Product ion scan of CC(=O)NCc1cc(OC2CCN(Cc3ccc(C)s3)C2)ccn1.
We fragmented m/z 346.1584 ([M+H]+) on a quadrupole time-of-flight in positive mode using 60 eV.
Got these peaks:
s, > 30 %: [111.027 [C6H7S+]]
m, 5–30 %: [77.040 [C6H5+], 78.047, 108.045 [C6H6NO+]]
w, ≤ 5 %: [125.072 [C6H9N2O+]]
